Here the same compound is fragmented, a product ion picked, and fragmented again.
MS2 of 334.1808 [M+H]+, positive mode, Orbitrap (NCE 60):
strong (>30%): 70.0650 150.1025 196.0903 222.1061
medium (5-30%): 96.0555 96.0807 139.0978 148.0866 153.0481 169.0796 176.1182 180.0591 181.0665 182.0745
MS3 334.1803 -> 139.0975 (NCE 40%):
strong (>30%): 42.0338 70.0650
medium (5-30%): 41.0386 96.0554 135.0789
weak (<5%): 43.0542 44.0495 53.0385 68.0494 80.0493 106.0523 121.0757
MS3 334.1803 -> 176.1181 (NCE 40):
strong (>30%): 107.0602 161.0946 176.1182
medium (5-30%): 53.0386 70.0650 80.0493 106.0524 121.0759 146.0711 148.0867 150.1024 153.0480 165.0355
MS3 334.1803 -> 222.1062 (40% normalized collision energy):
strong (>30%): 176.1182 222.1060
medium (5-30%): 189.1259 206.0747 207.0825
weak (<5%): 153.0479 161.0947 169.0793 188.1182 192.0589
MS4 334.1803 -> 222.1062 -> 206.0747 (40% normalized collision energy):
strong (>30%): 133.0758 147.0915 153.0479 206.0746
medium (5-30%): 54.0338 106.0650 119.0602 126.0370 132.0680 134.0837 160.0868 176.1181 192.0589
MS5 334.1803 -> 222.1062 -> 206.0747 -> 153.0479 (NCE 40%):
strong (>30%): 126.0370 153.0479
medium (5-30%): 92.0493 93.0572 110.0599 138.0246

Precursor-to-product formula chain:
C15H24N7S+ -(C9H13N3S)-> C6H11N4+
C15H24N7S+ -(C5H10N4S)-> C10H14N3+
C15H24N7S+ -(C4H8N4)-> C11H16N3S+ -(CH4)-> C10H12N3S+ -(C3H3N)-> C7H9N2S+
- Formula: C15H23N7S
- SMILES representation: n1(CCN2CCN(c3cc(CC)nc(SC)n3)CC2)nccn1
